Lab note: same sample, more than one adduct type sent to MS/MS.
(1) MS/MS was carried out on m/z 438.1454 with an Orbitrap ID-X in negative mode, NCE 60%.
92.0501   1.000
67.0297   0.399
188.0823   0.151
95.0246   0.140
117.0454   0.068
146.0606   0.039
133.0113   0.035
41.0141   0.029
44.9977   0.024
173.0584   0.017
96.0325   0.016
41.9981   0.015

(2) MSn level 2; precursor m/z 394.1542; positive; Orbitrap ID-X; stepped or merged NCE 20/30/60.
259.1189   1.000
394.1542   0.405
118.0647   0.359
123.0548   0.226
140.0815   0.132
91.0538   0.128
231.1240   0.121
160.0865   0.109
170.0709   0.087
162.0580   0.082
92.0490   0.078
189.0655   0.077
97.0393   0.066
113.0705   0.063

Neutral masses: 393.1472 from 438.1454 as [M+HCOO]-; 393.1469 from 394.1542 as [M+H]+.
Formula	C17H23N5O4S
Fragments	from the [M+H]+ precursor, 259.1189 C13H15N4O2+; 231.1240 C12H15N4O+; 140.0815 C6H10N3O+; 123.0548 C6H7N2O+; 118.0647 C8H8N+
Smiles	CC1N=C(C(=O)NCCN2CCS(=O)(=O)CC2)NN(c2ccccc2)C1=O
